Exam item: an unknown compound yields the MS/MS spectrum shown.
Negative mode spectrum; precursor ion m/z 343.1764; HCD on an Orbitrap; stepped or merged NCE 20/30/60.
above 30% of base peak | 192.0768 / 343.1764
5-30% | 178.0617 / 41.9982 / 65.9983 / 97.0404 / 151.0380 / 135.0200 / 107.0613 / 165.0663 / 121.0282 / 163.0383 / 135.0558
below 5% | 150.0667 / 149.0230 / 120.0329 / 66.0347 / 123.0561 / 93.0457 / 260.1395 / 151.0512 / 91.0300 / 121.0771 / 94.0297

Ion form [M-H]-; neutral M computed as 343.1764 + 1.0073 = 344.1837.
5 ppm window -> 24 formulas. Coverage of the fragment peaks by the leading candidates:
C12H25N8O2P -0.4 ppm, 100%
C13H25ClN8O -0.9 ppm, 100%
C11H21FN10O2 +1.1 ppm, 100%
C18H24N4O3 -3.4 ppm, 100%
Parsimony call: C18H24N4O3 (-3.4 ppm, RDBE 9) beats C12H25N8O2P, which covers the fragments equally but needs more heteroatom kinds.
Top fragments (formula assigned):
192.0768 C9H10N3O2-, loss of C9H13NO
178.0617 C8H8N3O2-, loss of C10H15NO
163.0383 C7H5N3O2-, loss of C11H18NO
151.0380 C6H5N3O2-, loss of C12H18NO
135.0200 C6H3N2O2-, loss of C12H20N2O
121.0282 C5H3N3O-, loss of C13H20NO2
41.9982 CNO-, loss of C17H23N3O2; cyanate
Substructure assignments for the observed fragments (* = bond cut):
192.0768 *Cn1c(C)nc2onc(CC)c2c1=O
178.0617 *n1c(C)nc2onc(CC)c2c1=O
151.0380 *c1noc2nc(C)n(*)c(=O)c12
Hence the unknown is CCc1noc2nc(C)n(CC(=O)NCCC3=CCCCC3)c(=O)c12, corresponding to C18H24N4O3.
